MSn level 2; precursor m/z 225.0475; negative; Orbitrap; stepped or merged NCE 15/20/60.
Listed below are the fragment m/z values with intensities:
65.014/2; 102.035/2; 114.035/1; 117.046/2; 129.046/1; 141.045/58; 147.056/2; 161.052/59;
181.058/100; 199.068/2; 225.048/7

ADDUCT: [M-H]-
FORMULA: C10H8F2N2O2
SMILES: Cn1c(C(F)(F)C(=O)O)nc2ccccc21
NAME: 2,2-difluoro-2-(1-methyl-1H-1,3-benzodiazol-2-yl)acetic acid
